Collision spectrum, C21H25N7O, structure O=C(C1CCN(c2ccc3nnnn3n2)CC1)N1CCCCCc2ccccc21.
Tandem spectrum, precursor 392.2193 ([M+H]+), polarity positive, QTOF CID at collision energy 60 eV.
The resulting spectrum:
```
pic 80.051 / 13
pic 82.066 / 24
pic 91.055 / 9
pic 103.055 / 10
pic 104.051 / 8
pic 106.066 / 22
pic 118.066 / 14
pic 119.061 / 17
pic 120.082 / 100
pic 128.051 / 9
pic 130.066 / 22
pic 132.045 / 83
pic 132.069 / 35
pic 144.082 / 17
pic 146.060 / 15
pic 147.092 / 50
```
